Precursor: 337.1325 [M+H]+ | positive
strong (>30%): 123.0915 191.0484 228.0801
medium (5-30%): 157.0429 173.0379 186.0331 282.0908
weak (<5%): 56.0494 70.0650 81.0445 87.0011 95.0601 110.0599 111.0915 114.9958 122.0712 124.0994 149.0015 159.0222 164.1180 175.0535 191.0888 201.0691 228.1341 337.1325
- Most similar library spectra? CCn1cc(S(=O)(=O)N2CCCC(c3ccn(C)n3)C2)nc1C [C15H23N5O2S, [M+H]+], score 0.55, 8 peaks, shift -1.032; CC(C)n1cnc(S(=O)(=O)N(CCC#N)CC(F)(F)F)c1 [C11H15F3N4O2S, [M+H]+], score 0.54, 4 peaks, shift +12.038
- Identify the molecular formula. C15H20N4O3S
- Structural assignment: Cc1cc(OC2CN(S(=O)(=O)c3cn(C(C)C)cn3)C2)ccn1
- Which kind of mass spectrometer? Orbitrap ID-X
- Which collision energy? NCE 30%
